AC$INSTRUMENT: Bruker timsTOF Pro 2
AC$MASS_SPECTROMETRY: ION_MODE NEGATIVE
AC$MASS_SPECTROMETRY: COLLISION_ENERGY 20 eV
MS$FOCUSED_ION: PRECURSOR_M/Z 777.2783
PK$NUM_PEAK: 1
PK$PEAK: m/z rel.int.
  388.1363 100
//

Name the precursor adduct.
[2M-H]-
Calc. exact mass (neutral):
389.1439
What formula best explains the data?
C21H21F2NO4
